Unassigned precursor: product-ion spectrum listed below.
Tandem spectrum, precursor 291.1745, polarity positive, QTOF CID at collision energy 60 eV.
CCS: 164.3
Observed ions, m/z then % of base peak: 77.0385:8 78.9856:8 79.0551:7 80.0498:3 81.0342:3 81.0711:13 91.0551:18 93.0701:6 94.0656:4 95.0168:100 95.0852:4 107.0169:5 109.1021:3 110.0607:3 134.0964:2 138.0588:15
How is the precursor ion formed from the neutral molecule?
[M+H]+
Formula:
C13H26N2O3S
What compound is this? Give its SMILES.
CN(CCS(C)(=O)=O)C(=O)C1CCCCCCC1N
